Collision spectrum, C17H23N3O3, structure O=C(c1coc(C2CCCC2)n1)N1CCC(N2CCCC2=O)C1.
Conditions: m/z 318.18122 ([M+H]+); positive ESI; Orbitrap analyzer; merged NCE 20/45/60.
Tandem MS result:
67.05401 (8, C5H7+), 69.03325 (11, C4H5O+), 69.06963 (8, C5H9+), 70.06491 (9, C4H8N+), 79.05394 (8, C6H7+), 81.06962 (34, C6H9+), 91.05405 (10, C7H7+), 95.08535 (13, C7H11+), 110.09627 (11, C7H12N+), 114.01841 (10), 136.07556 (27, C8H10NO+), 138.09125 (43, C8H12NO+), 181.09724 (6, C9H13N2O2+), 182.08128 (100), 233.12857 (15, C13H17N2O2+), 318.18103 (100, C17H24N3O3+)
